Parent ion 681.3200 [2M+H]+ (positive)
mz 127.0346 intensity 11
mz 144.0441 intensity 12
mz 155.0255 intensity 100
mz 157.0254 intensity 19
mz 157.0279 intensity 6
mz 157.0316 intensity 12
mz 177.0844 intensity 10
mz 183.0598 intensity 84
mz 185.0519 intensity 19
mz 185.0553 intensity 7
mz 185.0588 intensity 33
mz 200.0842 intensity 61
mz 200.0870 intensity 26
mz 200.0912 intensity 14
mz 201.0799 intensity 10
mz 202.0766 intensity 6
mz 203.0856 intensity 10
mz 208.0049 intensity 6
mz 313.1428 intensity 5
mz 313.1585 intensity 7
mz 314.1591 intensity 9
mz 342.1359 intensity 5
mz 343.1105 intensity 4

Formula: C17H25ClN2O3
Fragments: 200.0842 C10H15ClNO+; 155.0255 C8H8ClO+; 144.0441 C9H6NO+
Smiles: CCOc1ccc(Cl)cc1CCNC(=O)NC1CCC(O)CC1
Instrument: Bruker timsTOF Pro 2
Collision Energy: 60 eV
Ccs: 261.3
